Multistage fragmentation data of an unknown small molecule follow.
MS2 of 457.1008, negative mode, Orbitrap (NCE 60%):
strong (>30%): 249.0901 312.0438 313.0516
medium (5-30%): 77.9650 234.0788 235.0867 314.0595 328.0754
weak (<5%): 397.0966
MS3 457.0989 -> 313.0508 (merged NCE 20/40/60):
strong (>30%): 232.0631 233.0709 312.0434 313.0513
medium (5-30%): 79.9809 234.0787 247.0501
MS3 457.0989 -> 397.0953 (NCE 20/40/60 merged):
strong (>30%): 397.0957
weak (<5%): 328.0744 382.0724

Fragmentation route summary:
C21H21N4O4S2- -(C2H4S)-> C19H17N4O4S-
{"adduct": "[M-H]-", "formula": "C21H22N4O4S2", "class": "Organoheterocyclic compounds > Quinolines and derivatives > Quinoline carboxamides", "smiles": "COc1cccc2c(Nc3ccc(S(N)(=O)=O)cc3)cc(C(=O)N3CCSCC3)nc12", "name": "4-{[8-METHOXY-2-(THIOMORPHOLINE-4-CARBONYL)QUINOLIN-4-YL]AMINO}BENZENE-1-SULFONAMIDE"}
